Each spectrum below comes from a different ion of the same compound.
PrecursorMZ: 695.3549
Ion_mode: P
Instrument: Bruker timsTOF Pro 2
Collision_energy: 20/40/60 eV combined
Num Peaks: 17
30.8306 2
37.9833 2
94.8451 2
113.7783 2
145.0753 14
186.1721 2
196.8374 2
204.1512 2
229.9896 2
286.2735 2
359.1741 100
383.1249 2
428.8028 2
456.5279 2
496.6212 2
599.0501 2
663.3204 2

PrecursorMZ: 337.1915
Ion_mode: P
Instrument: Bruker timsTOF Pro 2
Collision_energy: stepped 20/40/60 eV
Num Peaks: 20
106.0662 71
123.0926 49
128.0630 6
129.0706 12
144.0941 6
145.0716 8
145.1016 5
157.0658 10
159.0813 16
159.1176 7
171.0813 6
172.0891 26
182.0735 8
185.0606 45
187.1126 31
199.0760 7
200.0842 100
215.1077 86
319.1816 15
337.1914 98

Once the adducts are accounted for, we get 336.1828 from 695.3549 as [2M+Na]+; 336.1842 from 337.1915 as [M+H]+.
Formula	C21H24N2O2
Fragments	from the [2M+Na]+ precursor, 359.1741 C21H24N2NaO2+; 145.0753 C9H9N2+
Smiles	Cc1cc2c(cc1C)C1(CCO2)CC1C(=O)NC(C)c1ccccn1
